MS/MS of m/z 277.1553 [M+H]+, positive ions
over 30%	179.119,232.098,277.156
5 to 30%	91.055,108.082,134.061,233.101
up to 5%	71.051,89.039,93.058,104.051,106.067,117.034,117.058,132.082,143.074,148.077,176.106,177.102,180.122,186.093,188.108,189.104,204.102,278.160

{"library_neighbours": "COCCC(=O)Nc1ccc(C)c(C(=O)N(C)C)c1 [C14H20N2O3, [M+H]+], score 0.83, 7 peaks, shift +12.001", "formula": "C15H20N2O3", "fragments": "232.098 C13H14NO3+; 179.119 C10H15N2O+; 108.082 C7H10N+", "neutral_losses": "C2H7N (dimethylamine or ethylamine) to 232.098", "groups": "amide, benzene ring", "smiles": "CCNC(=O)c1ccc(C)c(NC(=O)C2CCCO2)c1", "instrument": "Bruker timsTOF Pro 2", "collision_energy": "stepped 20/40/60 eV", "ccs": "169.0"}
